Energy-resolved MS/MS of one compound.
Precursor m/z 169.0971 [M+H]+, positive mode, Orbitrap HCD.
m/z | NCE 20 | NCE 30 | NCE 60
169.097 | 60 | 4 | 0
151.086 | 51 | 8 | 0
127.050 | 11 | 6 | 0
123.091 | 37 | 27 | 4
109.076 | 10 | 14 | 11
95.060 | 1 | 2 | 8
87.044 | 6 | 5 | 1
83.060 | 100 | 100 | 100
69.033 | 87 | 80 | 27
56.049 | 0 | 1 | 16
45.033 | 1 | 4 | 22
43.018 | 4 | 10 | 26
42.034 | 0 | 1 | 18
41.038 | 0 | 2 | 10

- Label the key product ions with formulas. 151.086 C8H11N2O+; 123.091 C7H11N2+; 109.076 C6H9N2+; 83.060 C4H7N2+; 69.033 C4H5O+; 45.033 C2H5O+; 43.018 C2H3O+; 41.038 C3H5+
- Elemental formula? C8H12N2O2
- Best-matching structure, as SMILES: Cc1ccn(CC(C)C(=O)O)n1
